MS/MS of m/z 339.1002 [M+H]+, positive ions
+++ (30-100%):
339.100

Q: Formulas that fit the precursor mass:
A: C11H22F3O4PS (+0.2 ppm), C18H15ClN4O (-1.5 ppm), C21H16F2S (-3.4 ppm); 48 CHNOPSFCl formulas within 5 ppm
Q: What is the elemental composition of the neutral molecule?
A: C18H15ClN4O
Q: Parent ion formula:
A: C18H16ClN4O+
Q: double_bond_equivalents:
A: 13
Q: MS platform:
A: Orbitrap ID-X
Q: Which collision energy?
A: NCE 20
